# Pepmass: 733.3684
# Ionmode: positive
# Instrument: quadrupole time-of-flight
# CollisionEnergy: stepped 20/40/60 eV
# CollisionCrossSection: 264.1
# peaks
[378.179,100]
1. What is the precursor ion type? [2M+Na]+
2. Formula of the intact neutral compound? C20H25N3O3
3. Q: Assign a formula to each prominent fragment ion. 378.179 C20H25N3NaO3+
